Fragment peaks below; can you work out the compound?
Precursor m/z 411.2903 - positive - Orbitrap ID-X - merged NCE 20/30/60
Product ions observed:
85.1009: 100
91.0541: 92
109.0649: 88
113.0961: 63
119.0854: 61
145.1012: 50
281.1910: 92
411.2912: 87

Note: [M+H]+ assumed; M = 411.2903 - 1.0073 = 410.2830 Da.
We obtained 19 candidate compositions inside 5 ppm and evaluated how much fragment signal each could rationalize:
C24H39FO4 -0.5 ppm, 100%
C20H38N6OS +0.6 ppm, 83%
C27H38O3 +2.3 ppm, 100%
C22H39ClN4O +4.3 ppm, 83%
Tie-break: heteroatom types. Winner C27H38O3 (+2.3 ppm, RDBE 9); runner-up C24H39FO4 needs more element kinds.
Explaining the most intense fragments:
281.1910 C20H25O+, loss of C7H14O2
145.1012 C11H13+, loss of C16H26O3
119.0854 C9H11+, loss of C18H28O3
113.0961 C7H13O+, loss of C20H26O2
109.0649 C7H9O+, loss of C20H30O2
91.0541 C7H7+, loss of C20H32O3
85.1009 C6H13+, loss of C21H26O3
Matched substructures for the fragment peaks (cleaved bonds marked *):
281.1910 *C1(C#C)CCC2C3CCC4=CC(=O)CCC4C3CCC21C
113.0961 *C(=O)CCCCCC
109.0649 *CC1=CC(=O)CCC1*
85.1009 *CCCCCC
The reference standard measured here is norethisteroneenanthate, C27H38O3, C1(C#C)(OC(=O)CCCCCC)CCC2C3CCC4=CC(=O)CCC4C3CCC21C.
Name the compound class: Lipids and lipid-like molecules > Steroids and steroid derivatives > Steroid esters
